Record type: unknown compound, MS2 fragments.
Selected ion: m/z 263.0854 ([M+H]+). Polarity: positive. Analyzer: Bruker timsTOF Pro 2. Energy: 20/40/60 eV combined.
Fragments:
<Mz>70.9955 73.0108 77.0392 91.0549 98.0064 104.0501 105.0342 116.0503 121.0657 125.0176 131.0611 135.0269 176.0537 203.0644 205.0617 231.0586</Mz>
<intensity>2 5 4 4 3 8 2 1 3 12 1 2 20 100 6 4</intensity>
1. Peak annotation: 231.0586 C12H11N2OS+; 203.0644 C11H11N2S+; 125.0176 C5H5N2S+; 104.0501 C7H6N+; 91.0549 C7H7+; 77.0392 C6H5+
2. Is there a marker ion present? 91.0549 = benzyl/tropylium, 77.0392 = phenyl
3. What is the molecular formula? C13H14N2O2S
4. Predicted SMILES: COC(C(=O)Nc1nc(C)cs1)c1ccccc1
5. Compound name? 2-methoxy-N-(4-methyl-1,3-thiazol-2-yl)-2-phenylacetamide
